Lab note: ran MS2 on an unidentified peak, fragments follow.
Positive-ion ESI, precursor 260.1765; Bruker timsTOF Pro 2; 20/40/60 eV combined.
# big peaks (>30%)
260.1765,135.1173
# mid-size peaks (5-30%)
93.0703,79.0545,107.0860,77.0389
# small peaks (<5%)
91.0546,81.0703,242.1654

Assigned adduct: [M+H]+. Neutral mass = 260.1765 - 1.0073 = 259.1692 Da.
Candidates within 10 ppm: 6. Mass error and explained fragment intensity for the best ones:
C12H22FN3O2 -1.5 ppm, 88%
C15H21N3O +2.9 ppm, 100%
C8H18FN9 +8.9 ppm, 97%
The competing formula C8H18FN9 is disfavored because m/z 242.1654, explained by C15H21N3O as C15H20N3+, is not a subformula ion of it.
Final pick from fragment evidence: C15H21N3O, at +2.9 ppm, RDBE 7.
The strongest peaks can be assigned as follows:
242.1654 C15H20N3+, loss of water (H2O)
135.1173 C10H15+, loss of C5H7N3O
107.0860 C8H11+, loss of C7H11N3O
93.0703 C7H9+, loss of C8H13N3O
81.0703 C6H9+, loss of C9H13N3O
79.0545 C6H7+, loss of C9H15N3O
Fragment-to-structure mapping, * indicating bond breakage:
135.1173 *C12CC3CC(CC(C3)C1)C2
We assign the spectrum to N-(3-methyl-1H-pyrazol-5-yl)adamantane-1-carboxamide, formula C15H21N3O, SMILES Cc1cc(NC(=O)C23CC4CC(CC(C4)C2)C3)[nH]n1.
